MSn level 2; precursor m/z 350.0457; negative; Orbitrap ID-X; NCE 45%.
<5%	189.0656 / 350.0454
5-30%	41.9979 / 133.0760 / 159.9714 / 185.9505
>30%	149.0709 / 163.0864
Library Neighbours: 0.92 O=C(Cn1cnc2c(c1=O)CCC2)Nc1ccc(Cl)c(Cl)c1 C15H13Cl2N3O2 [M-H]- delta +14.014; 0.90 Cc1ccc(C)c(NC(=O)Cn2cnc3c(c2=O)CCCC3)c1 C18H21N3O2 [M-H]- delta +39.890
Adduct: [M-H]-
Neutral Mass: 351.0541
Formula: C16H15Cl2N3O2
Precursor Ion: C16H14Cl2N3O2-
Smiles: c1(Cl)ccc(NC(=O)Cn2cnc3c(c2=O)CCCC3)cc1Cl
